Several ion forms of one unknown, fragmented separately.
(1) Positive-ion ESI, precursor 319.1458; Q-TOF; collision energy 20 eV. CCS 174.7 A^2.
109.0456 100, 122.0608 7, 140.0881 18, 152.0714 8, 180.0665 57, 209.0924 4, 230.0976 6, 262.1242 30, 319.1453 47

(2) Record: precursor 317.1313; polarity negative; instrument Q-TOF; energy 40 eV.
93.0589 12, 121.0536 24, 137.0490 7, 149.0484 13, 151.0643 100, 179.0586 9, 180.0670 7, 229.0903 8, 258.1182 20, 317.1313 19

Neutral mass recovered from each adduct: 318.1385 from 319.1458 as [M+H]+; 318.1386 from 317.1313 as [M-H]-.
FORMULA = C17H19FN2O3
FRAGMENTS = from the [M+H]+ precursor, 230.0976 C14H13FNO+, 209.0924 C10H13N2O3+, 180.0665 C9H10NO3+, 140.0881 C8H11FN+, 109.0456 C7H6F+
SMILES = c1cc(CN(C)C(=O)c2[nH]c(C)c(C(=O)OC)c2C)ccc1F
